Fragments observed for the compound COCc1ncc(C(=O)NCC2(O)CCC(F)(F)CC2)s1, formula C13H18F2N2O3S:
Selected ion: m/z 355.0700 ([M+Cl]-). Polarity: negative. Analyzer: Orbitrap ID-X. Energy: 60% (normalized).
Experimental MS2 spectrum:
41.998 100.0; 56.980 43.0; 128.017 9.2
